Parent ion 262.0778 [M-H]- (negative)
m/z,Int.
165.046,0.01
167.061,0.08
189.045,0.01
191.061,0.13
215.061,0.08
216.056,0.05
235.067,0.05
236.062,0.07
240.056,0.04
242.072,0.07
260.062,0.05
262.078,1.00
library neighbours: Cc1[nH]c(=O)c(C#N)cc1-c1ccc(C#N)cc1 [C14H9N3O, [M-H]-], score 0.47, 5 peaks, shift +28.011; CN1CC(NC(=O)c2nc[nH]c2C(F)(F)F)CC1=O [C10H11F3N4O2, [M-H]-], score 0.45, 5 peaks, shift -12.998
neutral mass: 263.0859
candidate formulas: C6H8F3N9 (-1.5 ppm), C9H18N3O2PS (-2.5 ppm), C16H10FN3 (-3.0 ppm), C10H18ClN3OS (-3.2 ppm), C11H19ClNO2P (+3.4 ppm); 10 CHNOPSFCl formulas within 5 ppm
formula: C16H10FN3
precursor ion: C16H9FN3-
fragments: 242.072 C16H8N3-; 167.061 C11H7N2-
class: Indoles and derivatives / Pyridoindoles
groups: benzene ring, pyridine, indole, aryl fluoride
smiles: c1c(-c2ccc(F)nc2)ccc2c1[nH]c1ccncc12
instrument: Orbitrap ID-X, MSn scans merged into one pseudo-MS2
collision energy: NCE 20/40/60/75 merged
